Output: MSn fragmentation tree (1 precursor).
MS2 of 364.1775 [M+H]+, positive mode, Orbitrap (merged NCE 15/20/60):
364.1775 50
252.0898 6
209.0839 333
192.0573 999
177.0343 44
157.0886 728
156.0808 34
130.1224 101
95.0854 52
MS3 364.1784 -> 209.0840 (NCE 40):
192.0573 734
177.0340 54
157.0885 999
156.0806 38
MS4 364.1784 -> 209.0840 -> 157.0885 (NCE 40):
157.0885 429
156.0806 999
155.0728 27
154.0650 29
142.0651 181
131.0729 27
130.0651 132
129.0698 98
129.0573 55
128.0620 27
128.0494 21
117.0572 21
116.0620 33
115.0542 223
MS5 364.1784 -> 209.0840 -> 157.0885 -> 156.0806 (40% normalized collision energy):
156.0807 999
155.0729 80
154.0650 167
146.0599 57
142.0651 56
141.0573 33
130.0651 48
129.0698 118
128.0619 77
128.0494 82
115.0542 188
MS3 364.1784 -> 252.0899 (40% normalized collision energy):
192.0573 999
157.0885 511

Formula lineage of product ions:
C19H27ClN3O2+ -(C8H13NO2)-> C11H14ClN2+ -(ClH3N)-> C11H11N+ -(H)-> C11H10N+
C19H27ClN3O2+ -(C7H12O)-> C12H15ClN3O+
{"formula": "C19H26ClN3O2", "smiles": "c1cc(Cl)cc2c1c(CCNC(=O)NC1CCC(CO)CC1)cn2C"}
